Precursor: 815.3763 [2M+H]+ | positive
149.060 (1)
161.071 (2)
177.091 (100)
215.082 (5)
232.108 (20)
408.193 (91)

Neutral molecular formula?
C23H25N3O4
Annotated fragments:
408.193 C23H26N3O4+, 232.108 C12H14N3O2+, 177.091 C11H13O2+
Anyone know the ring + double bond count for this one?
13
Identified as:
N-[2-(2,3-dihydro-1,4-benzodioxin-6-yl)propan-2-yl]-3-(8-methyl-4-oxo-3,4-dihydroquinazolin-3-yl)propanamide
Elucidated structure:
c1c(C(C)(C)NC(=O)CCn2cnc3c(C)cccc3c2=O)ccc2c1OCCO2
MS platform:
Bruker timsTOF Pro 2
Energy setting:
60 eV
CCS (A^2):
264.4
